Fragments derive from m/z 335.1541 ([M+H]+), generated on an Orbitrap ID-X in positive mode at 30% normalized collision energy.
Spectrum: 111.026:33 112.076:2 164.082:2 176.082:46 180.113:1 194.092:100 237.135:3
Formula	C16H22N4O2S
Precursor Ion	C16H23N4O2S+
Rdbe	8
Smiles	Cc1ccc(CN(C)C(=O)Nc2cc(C3CCCO3)nn2C)s1
